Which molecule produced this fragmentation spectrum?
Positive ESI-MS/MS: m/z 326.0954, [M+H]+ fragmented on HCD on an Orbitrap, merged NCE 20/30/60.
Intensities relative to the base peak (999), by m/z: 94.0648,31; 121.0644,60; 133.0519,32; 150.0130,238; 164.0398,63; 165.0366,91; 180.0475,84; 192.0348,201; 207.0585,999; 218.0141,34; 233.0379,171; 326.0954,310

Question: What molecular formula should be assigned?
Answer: C17H15N3O2S
Question: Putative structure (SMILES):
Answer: COc1ccc(-c2csc(NC(=O)Nc3ccccc3)n2)cc1
